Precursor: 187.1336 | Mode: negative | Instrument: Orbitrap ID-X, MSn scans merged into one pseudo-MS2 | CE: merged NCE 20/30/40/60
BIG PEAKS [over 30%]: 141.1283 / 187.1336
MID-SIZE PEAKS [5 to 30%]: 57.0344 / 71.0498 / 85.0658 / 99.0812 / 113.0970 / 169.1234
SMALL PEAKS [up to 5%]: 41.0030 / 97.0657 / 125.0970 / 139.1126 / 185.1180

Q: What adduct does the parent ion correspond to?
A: [M-H]-
Q: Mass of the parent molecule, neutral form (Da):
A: 188.1412
Q: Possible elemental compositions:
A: C10H20O3 (-2.0 ppm)
Q: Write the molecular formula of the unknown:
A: C10H20O3
Q: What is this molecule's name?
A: 5-hydroxydecanoic acid
Q: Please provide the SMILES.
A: CCCCCC(O)CCCC(=O)O
